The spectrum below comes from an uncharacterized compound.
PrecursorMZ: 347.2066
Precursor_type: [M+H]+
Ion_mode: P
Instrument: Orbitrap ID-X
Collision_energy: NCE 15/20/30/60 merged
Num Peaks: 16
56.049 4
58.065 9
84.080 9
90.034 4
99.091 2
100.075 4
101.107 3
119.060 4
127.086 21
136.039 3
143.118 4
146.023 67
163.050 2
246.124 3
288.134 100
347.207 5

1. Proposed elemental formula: C18H26N4O3
2. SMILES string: CC(=O)N1CCCN(C(=O)Nc2ccc(C(=O)NC(C)C)cc2)CC1
